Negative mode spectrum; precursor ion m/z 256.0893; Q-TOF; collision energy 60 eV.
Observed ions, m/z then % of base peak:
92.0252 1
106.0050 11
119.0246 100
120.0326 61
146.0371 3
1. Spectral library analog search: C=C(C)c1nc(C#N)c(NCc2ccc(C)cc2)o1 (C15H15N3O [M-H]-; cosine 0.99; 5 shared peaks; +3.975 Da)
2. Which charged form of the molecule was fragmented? [M-H]-
3. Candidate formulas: C14H12FN3O (+0.5 ppm), C16H16ClN (-2.1 ppm), C8H17ClFN3O3 (+9.1 ppm), C7H17FN3O4P (+9.7 ppm); 20 CHNOPSFCl formulas within 10 ppm
4. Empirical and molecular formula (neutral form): C14H12FN3O
5. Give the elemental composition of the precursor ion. C14H11FN3O-
6. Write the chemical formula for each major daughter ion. 146.0371 C7H4N3O-, 120.0326 C6H4N2O-, 119.0246 C6H3N2O-, 106.0050 C4N3O-
7. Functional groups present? nitrile, benzene ring, aryl fluoride
8. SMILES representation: C=C(C)c1nc(C#N)c(NCc2ccc(F)cc2)o1
